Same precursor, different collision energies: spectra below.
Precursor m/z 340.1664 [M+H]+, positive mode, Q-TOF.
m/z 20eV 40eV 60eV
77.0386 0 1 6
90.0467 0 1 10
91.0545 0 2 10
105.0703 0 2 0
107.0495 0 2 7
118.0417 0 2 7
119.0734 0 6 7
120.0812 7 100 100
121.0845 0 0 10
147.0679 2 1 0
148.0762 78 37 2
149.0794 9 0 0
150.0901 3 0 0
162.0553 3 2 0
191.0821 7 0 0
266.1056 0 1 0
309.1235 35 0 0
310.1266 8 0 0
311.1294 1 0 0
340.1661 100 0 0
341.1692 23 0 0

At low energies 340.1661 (C19H22N3O3+) dominates the spectrum; 120.0812 (C8H10N+) does so at high energies.
FORMULA: C19H21N3O3
NAME: N-methyl-4-({methyl[2-(2-oxo-2,3-dihydro-1,3-benzoxazol-3-yl)ethyl]amino}methyl)benzamide
SMILES: CNC(=O)c1ccc(CN(C)CCn2c(=O)oc3ccccc32)cc1
